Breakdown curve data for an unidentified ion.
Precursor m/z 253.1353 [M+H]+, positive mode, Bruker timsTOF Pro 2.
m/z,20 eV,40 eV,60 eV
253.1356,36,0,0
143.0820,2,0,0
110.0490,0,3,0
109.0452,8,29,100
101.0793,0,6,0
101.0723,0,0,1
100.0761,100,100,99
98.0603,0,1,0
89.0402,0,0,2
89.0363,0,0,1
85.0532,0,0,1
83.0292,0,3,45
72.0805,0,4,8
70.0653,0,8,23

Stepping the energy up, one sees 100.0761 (C5H10NO+) lose its lead to 109.0452 (C7H6F+).
Which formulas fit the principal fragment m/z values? 109.0452 C7H6F+, 100.0761 C5H10NO+, 70.0653 C4H8N+. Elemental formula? C13H17FN2O2. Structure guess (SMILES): O=C(CN1CCOCC1)NCc1ccc(F)cc1.
